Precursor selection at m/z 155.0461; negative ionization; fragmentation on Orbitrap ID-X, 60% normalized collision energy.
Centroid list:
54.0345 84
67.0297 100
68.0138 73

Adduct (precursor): [M-H]-. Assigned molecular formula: C6H8N2O3. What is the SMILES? Cn1cncc1C(O)C(=O)O.
